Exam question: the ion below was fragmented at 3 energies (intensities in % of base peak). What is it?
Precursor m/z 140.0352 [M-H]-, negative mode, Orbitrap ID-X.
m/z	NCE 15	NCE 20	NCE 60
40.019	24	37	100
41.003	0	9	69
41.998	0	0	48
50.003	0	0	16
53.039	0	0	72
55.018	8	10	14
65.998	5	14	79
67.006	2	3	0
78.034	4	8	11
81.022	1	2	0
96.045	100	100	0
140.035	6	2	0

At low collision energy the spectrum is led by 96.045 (C5H6NO-); at high energy, 40.019 (C2H2N-) takes over.
FRAGMENTS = 96.045 C5H6NO-; 78.034 C5H4N-; 65.998 C3NO-; 50.003 C3N-; 40.019 C2H2N-
FORMULA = C6H7NO3
SMILES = CCc1oncc1C(=O)O
